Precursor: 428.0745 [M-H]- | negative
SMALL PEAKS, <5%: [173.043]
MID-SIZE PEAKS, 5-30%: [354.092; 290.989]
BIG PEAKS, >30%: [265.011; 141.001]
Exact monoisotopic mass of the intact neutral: 429.0817
Anyone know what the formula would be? C20H19N3O4S2
Fragmentation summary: 290.989 C12H7N2O3S2-; 265.011 C11H9N2O2S2-; 141.001 C6H5O2S-
Which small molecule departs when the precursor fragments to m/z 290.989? C8H11NO
Functional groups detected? amide; sulfone; thioether; benzene ring
Title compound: 2-{[6-(BENZENESULFONYL)PYRIDAZIN-3-YL]SULFANYL}-N-(4-ETHOXYPHENYL)ACETAMIDE
Any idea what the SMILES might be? CCOc1ccc(NC(=O)CSc2ccc(S(=O)(=O)c3ccccc3)nn2)cc1
MS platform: Orbitrap ID-X
Energy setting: NCE 20%
